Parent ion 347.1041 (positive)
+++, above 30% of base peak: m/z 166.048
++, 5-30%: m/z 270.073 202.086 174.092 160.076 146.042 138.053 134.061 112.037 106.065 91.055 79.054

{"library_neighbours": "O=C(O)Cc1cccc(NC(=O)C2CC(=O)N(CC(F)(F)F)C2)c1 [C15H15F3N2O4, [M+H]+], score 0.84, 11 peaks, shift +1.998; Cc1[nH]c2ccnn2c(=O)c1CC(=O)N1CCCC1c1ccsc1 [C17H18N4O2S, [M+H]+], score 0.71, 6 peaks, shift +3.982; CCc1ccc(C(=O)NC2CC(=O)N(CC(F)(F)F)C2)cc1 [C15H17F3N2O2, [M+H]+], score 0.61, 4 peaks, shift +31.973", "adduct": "[M+H]+", "neutral_mass": "346.0963", "formula": "C15H17F3N2O2S", "smiles": "FC(F)(F)CN1CC(C(=O)Nc2cccc(CSC)c2)CC1=O", "instrument": "Bruker timsTOF Pro 2", "collision_energy": "40 eV", "ccs": "174.7"}
